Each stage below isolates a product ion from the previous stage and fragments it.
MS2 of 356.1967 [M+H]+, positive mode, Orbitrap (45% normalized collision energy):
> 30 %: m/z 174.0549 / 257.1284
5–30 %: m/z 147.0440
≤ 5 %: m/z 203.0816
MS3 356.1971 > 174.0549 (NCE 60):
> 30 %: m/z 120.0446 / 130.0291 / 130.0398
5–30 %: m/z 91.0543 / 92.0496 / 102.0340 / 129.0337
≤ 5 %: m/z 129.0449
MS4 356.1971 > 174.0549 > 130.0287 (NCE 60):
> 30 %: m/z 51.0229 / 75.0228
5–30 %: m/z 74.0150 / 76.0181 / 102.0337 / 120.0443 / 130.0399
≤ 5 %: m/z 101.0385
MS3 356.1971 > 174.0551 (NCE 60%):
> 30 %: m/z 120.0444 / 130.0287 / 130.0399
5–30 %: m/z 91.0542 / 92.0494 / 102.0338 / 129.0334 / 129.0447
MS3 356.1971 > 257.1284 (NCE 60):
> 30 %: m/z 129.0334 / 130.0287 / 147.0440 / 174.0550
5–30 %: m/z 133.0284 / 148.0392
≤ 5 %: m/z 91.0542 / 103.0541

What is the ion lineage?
C20H26N3O3+ -(C10H18N2O)-> C10H8NO2+ -(C2H4O)-> C8H4NO+
C20H26N3O3+ -(C5H9NO)-> C15H17N2O2+
Q: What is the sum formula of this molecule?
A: C20H25N3O3
Q: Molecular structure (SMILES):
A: O=C1c2ccccc2C(=O)N1CCN1CCCC(N2CCCCC2=O)C1
